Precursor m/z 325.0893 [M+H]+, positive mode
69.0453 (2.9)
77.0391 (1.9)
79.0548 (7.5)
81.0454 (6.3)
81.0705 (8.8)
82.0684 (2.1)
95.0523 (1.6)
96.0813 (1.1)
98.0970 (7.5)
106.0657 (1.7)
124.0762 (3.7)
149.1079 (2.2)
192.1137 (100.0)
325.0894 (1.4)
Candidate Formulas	C11H18ClFN4O2S (-0.9 ppm), C9H14F2N6O3S (+1.3 ppm), C14H17ClN4OS (+2.7 ppm); 78 CHNOPSFCl formulas within 10 ppm
Formula	C14H17ClN4OS
Precursor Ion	C14H18ClN4OS+
Fragments	192.1137 C10H14N3O+, 98.0970 C6H12N+, 81.0705 C6H9+, 81.0454 C4H5N2+, 79.0548 C6H7+
Name	N-(2-chlorothiophen-3-yl)-4-[(1H-pyrazol-1-yl)methyl]piperidine-1-carboxamide
Smiles	O=C(Nc1ccsc1Cl)N1CCC(Cn2cccn2)CC1
Instrument	Bruker timsTOF Pro 2
Collision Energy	stepped 20/40/60 eV
Ccs	168.8
